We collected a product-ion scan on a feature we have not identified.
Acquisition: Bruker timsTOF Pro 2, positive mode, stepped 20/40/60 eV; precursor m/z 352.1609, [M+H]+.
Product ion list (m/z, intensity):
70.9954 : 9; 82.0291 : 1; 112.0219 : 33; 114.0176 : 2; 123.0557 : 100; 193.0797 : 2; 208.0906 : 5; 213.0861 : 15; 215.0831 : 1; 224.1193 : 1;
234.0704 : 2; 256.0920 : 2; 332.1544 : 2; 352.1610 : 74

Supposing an [M+H]+ ion, M works out to 352.1609 - 1.0073 = 351.1536 Da.
Taking C16H22FN5OS from the 51 candidates at 10 ppm (+2.0 ppm error, RDBE 8).
Peak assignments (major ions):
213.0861 C10H14FN2S+, loss of C6H9N3O
208.0906 C10H14N3S+, loss of C6H9FN2O
123.0557 C6H7N2O+, loss of C10H16FN3S
112.0219 C5H6NS+, loss of C11H17FN4O
Assigned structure Cc1nc(CN2CC(F)CC2CNC(=O)c2cn(C)nc2C)cs1; molecular formula C16H22FN5OS.
